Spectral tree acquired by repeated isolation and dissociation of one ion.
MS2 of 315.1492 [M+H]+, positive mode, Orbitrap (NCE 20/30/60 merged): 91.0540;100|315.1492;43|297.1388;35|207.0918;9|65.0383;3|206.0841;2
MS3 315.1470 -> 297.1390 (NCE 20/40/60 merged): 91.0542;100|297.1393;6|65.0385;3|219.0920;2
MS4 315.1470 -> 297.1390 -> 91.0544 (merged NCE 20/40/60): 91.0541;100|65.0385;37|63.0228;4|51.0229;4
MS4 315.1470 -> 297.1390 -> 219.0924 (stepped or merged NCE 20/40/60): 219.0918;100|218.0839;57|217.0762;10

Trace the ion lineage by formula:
C21H19N2O+ -(H2O)-> C21H17N2+ -(C14H10N2)-> C7H7+
C21H19N2O+ -(H2O)-> C21H17N2+ -(C6H6)-> C15H11N2+
Formula	C21H18N2O
Smiles	OC(c1ccccc1)c1nc2ccccc2n1Cc1ccccc1
